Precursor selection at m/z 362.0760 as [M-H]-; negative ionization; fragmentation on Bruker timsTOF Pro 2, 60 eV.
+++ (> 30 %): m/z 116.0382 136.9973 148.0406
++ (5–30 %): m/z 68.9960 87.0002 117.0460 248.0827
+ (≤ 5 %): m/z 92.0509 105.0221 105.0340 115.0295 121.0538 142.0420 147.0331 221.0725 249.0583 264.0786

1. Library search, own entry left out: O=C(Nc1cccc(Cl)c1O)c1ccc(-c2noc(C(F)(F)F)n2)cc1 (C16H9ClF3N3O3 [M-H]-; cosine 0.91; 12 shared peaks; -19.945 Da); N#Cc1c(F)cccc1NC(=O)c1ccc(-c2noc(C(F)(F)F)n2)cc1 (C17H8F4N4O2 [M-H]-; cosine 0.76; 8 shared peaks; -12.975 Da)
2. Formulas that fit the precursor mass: C17H12F3N3O3 (+0.6 ppm), C16H23Cl2NO2S (+1.7 ppm), C14H21NO6S2 (+6.2 ppm), C11H17ClF3N3O5 (+6.6 ppm); 118 CHNOPSFCl formulas within 10 ppm
3. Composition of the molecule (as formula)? C17H12F3N3O3
4. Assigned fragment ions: 248.0827 C15H10N3O-, 148.0406 C8H6NO2-, 136.9973 C3F3N2O-, 121.0538 C7H7NO-, 117.0460 C7H5N2-, 116.0382 C7H4N2-, 68.9960 CF3-
5. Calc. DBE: 12
6. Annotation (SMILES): Cc1ccc(O)c(NC(=O)c2ccc(-c3noc(C(F)(F)F)n3)cc2)c1
